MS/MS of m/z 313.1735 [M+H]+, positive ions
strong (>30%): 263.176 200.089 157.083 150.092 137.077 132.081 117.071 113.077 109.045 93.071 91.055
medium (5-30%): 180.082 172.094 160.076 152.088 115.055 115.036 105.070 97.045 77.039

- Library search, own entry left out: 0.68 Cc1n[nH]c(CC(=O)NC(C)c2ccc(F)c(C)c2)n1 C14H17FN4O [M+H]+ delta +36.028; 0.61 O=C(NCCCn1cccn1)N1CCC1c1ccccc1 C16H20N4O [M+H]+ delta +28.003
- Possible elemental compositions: C13H23F3N2O3 (+0.5 ppm), C16H25FN2OS (-3.0 ppm), C16H22F2N2O2 (+4.1 ppm), C15H24N2O5 (-7.4 ppm); 28 CHNOPSFCl formulas within 10 ppm
- Formula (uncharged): C16H22F2N2O2
- Canonical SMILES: O=C(NCC1C2COCC12)N1C2CCC1CC1(C2)CC1(F)F
- MS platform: Bruker timsTOF Pro 2
- Collision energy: 40 eV
